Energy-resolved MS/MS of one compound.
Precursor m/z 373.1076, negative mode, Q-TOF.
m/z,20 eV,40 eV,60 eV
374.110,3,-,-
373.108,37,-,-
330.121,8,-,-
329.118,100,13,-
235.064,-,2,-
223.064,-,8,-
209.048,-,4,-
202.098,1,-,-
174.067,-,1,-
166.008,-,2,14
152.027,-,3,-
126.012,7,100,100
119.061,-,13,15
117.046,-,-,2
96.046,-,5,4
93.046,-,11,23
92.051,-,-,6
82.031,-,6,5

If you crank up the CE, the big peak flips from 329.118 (C17H18ClN4O-) to 126.012 (C6H5ClN-).
adduct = [M-H]-
fragments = 329.118 C17H18ClN4O-; 166.008 C8H5ClNO-; 126.012 C6H5ClN-; 119.061 C7H7N2-; 93.046 C5H5N2-
formula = C18H19ClN4O3
smiles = O=C(CN1CCN(c2cccc(C(=O)O)n2)CC1)Nc1ccc(Cl)cc1
